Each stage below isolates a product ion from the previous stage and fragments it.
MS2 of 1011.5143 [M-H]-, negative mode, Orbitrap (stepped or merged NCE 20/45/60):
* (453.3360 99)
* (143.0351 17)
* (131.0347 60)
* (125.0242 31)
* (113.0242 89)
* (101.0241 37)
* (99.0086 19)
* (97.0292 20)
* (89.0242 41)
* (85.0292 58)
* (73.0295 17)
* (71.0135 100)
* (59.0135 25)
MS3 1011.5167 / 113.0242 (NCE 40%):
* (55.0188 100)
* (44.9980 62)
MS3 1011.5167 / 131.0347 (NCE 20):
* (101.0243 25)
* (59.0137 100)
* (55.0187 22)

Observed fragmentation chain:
C51H79O20-, minus C46H74O17 gives C5H5O3-
C51H79O20-, minus C46H72O16 gives C5H7O4-
FORMULA: C51H80O20
CLASS: Lipids and lipid-like molecules > Prenol lipids > Terpene glycosides
SMILES: C=C1CCC2(C(=O)O)CCC3(C)C(=CCC4C5(C)CCC(OC6OC(COC7OCC(O)C(OC8OCC(O)C(O)C8O)C7O)C(OC7OCC(O)C(O)C7O)C(O)C6O)C(C)(C)C5CCC43C)C2C1C
